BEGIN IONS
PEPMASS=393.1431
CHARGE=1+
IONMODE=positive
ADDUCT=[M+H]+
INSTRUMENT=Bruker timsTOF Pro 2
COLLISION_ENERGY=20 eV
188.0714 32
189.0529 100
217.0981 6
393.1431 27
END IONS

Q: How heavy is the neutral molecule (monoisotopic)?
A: 392.1348
Q: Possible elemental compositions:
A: C20H19F3N2O3 (+2.7 ppm), C18H16N8O3 (+3.3 ppm), C22H20N2O5 (-3.6 ppm), C16H23F6O2P (+4.7 ppm), C16H28Cl2F2O4 (+6.5 ppm); 147 CHNOPSFCl formulas within 10 ppm
Q: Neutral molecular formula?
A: C20H19F3N2O3
Q: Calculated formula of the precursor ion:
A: C20H20F3N2O3+
Q: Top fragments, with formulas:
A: 189.0529 C9H8F3O+
Q: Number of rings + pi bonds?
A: 11
Q: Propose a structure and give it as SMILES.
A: O=C(NCc1ccc(OCC(F)(F)F)cc1)c1cccc(N2CCCC2=O)c1
